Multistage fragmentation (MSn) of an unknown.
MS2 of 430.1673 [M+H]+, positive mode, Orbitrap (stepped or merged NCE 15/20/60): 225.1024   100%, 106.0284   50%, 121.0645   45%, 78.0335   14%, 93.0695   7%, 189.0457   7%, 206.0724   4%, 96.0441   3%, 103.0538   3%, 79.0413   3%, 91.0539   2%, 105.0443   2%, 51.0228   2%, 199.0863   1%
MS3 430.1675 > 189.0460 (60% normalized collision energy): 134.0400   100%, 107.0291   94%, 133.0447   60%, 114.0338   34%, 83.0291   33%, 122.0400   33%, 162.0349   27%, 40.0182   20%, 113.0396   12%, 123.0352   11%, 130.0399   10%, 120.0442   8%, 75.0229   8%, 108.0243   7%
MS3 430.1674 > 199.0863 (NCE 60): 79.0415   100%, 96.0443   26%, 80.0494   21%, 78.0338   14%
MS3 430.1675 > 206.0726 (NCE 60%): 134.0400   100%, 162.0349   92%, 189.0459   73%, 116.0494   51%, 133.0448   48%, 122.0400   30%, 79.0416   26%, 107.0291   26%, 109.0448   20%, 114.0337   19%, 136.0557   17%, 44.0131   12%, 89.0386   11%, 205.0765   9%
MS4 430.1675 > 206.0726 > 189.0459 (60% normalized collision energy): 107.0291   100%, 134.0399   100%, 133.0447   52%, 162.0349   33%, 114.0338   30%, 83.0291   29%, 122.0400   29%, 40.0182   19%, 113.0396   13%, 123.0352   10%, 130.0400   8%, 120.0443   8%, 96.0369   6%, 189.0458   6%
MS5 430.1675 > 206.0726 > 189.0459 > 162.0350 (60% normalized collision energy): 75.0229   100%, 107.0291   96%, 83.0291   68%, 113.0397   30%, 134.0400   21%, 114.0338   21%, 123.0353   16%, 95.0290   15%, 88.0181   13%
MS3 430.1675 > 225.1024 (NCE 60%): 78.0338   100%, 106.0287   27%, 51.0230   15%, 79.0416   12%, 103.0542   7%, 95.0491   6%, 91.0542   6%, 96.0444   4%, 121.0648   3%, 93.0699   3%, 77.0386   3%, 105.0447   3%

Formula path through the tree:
C24H21FN5O2+ -(C14H15N3O)-> C10H6FN2O+
C24H21FN5O2+ -(C12H10FN3O)-> C12H11N2O+
C24H21FN5O2+ -(C14H12N2O)-> C10H9FN3O+ -(H3N)-> C10H6FN2O+ -(CHN)-> C9H5FNO+
C24H21FN5O2+ -(C10H8FN3O)-> C14H13N2O+
{"formula": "C24H20FN5O2", "smiles": "CC(NC(=O)c1cn[nH]c1-c1ccccc1F)c1ccc(NC(=O)c2ccncc2)cc1"}
